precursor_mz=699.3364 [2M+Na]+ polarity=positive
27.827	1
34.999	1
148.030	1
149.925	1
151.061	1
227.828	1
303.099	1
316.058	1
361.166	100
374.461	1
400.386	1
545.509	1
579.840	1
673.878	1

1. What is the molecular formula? C19H22N4O2
2. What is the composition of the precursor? C38H44N8NaO4+
3. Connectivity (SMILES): CN1CCN(C(=O)CCCNC(=O)c2cccnc2)c2ccccc21
4. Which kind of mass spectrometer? Bruker timsTOF Pro 2
5. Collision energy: 20 eV
6. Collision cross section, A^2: 269.8
